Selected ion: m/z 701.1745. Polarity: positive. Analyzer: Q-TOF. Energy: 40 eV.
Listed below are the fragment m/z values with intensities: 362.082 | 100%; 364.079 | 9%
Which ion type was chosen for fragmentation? [2M+Na]+
MONOISOTOPIC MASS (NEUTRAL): 339.0916
MolecularFormula: C14H17F4NO2S
